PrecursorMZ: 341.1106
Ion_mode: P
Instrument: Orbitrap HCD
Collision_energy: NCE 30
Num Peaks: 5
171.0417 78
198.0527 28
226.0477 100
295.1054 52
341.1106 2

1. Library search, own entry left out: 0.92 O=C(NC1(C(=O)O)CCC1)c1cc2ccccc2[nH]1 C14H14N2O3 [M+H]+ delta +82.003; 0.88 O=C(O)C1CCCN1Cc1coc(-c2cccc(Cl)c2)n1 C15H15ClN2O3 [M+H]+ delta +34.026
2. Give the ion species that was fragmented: [M+H]+
3. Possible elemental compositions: C16H15F3N2O3 (-0.5 ppm), C8H19F3N4O5S (+1.5 ppm), C19H17FN2OS (-3.6 ppm), C13H25ClN2O2S2 (-3.7 ppm), C11H19ClF2N6S (-4.5 ppm); 45 CHNOPSFCl formulas within 5 ppm
4. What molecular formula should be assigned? C16H15F3N2O3
5. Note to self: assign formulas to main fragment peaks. 295.1054 C15H14F3N2O+, 226.0477 C11H7F3NO+, 198.0527 C10H7F3N+
6. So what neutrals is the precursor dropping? CH2O2 (formic acid (or H2O + CO)) to 295.1054
7. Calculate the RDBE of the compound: 9
8. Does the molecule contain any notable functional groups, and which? carboxylic acid, tertiary amine, benzene ring, pyrrolidine, trifluoromethyl
9. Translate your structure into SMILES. O=C(O)C1CCCN1Cc1coc(-c2ccccc2C(F)(F)F)n1
